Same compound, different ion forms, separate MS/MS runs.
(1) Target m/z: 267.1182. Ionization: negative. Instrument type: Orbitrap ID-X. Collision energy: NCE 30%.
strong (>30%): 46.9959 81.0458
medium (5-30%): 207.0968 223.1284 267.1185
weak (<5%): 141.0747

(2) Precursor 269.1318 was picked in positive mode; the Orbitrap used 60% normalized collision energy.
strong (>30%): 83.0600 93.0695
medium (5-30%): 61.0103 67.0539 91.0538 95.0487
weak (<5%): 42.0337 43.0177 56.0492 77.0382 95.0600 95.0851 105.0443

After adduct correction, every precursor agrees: 268.1255 from 267.1182 as [M-H]-, 268.1245 from 269.1318 as [M+H]+.
Formula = C13H20N2O2S
Fragments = from the [M+H]+ precursor, 95.0487 C6H7O+; 93.0695 C7H9+; 91.0538 C7H7+; 83.0600 C4H7N2+; 61.0103 C2H5S+
Smiles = CSCC1CCC(C(=O)O)(n2cc(C)cn2)CC1
Name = 1-(4-methyl-1H-pyrazol-1-yl)-4-[(methylsulfanyl)methyl]cyclohexane-1-carboxylic acid
